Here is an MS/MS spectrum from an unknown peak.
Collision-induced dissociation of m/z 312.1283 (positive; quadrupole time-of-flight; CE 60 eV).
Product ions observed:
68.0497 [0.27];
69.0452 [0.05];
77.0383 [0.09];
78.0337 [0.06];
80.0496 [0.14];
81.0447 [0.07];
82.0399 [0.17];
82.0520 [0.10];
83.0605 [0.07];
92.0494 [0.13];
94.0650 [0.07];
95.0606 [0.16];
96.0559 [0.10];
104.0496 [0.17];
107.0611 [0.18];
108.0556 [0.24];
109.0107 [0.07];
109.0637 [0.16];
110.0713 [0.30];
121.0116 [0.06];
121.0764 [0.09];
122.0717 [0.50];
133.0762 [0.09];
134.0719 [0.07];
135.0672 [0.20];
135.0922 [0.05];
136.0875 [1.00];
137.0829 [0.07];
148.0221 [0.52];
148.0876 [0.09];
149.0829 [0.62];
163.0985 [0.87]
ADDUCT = [M+H]+
FORMULA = C16H17N5S
NAME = 2-({3-cyclopropyl-5H,6H,7H,8H-[1,2,4]triazolo[4,3-a]pyrazin-7-yl}methyl)-1,3-benzothiazole
SMILES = c1cccc2sc(CN3CCn4c(nnc4C4CC4)C3)nc12
